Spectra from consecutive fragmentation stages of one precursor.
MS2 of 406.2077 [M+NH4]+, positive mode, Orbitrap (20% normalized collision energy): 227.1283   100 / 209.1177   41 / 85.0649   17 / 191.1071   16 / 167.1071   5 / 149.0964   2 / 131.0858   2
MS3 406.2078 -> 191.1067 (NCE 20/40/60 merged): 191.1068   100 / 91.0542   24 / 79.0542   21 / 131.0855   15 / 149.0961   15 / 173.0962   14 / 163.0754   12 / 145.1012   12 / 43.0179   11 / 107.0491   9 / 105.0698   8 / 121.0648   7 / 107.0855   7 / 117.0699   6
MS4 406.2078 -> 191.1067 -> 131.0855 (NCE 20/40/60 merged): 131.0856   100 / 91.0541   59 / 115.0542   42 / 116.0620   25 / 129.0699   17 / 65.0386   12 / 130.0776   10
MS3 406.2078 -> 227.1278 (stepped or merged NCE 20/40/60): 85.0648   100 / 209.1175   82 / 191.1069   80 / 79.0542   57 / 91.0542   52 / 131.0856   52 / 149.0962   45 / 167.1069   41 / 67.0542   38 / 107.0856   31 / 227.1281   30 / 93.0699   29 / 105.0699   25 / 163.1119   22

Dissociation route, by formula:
C18H32NO9+ -(C6H17NO7)-> C12H15O2+ -(C2H4O2)-> C10H11+
C18H32NO9+ -(C6H13NO5)-> C12H19O4+
formula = C18H28O9
class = Fatty Acyls / Fatty acyl glycosides
np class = Fatty acids; Fatty acyl glycosides
smiles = O=C(O)CC1CCC(=O)C1CC=CCCOC1OC(CO)C(O)C(O)C1O
reported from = Solanum tuberosum, Origanum vulgare, Origanum dictamnus, among others
